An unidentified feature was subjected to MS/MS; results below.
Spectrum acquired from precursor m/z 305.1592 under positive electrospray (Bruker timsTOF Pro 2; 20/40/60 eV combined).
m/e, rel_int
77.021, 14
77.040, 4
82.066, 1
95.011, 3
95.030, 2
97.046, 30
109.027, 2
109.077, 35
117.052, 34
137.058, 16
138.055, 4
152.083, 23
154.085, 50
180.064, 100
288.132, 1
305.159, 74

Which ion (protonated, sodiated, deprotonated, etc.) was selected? [M+H]+. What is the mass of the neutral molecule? 304.1511. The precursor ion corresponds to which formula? C13H20F3N4O+. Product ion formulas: 180.064 C7H9F3NO+; 154.085 C6H11F3N+; 152.083 C7H10N3O+; 137.058 C6H8F3+; 117.052 C6H7F2+. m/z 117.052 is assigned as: C6H7F2+. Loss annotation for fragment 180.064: C6H11N3. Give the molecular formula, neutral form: C13H19F3N4O. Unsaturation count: 5. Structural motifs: urea, piperidine, pyrazole, trifluoromethyl. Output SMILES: Cn1cc(CCNC(=O)N2CCCC(C(F)(F)F)C2)cn1.
